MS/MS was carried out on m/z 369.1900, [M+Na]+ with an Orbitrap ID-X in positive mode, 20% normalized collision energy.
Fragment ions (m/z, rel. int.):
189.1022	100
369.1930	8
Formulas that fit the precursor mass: C18H26N4O3 (+0.8 ppm), C13H29F3N4OS (-1.8 ppm), C14H30F3N2O2P (+3.1 ppm), C16H31N2O4P (-3.9 ppm); 16 CHNOPSFCl formulas within 5 ppm
What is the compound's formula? C18H26N4O3
The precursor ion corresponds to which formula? C18H26N4NaO3+
IHD? 8
